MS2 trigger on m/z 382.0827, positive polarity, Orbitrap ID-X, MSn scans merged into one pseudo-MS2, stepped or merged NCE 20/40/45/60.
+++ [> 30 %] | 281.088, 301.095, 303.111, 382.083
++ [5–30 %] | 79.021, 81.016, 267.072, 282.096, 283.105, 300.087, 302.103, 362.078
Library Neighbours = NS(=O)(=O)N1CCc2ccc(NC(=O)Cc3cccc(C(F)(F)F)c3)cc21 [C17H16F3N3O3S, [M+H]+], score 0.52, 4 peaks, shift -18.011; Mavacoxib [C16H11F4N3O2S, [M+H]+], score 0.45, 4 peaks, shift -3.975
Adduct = [M+H]+
Formula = C17H14F3N3O2S
Name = celecoxib
Smiles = Cc1ccc(-c2cc(C(F)(F)F)nn2-c2ccc(S(N)(=O)=O)cc2)cc1
